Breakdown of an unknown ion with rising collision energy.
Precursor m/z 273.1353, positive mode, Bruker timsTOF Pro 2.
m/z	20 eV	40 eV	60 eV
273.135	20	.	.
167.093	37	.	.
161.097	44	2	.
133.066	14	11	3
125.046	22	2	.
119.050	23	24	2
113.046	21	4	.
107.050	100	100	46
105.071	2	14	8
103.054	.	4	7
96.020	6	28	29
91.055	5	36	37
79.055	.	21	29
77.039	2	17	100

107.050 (C7H7O+) dominates at low energy and 77.039 (C6H5+) at high energy.
Q: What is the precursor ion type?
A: [M+H]+
Q: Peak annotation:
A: 161.097 C11H13O+; 133.066 C9H9O+; 125.046 C4H5N4O+; 119.050 C8H7O+; 113.046 C3H5N4O+; 107.050 C7H7O+; 105.071 C8H9+; 96.020 C3H2N3O+
Q: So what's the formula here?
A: C14H16N4O2
Q: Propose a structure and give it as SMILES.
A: O=C(NCc1ccccc1OCC1CC1)c1c[nH]nn1
Q: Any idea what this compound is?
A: N-{[2-(cyclopropylmethoxy)phenyl]methyl}-1H-1,2,3-triazole-4-carboxamide
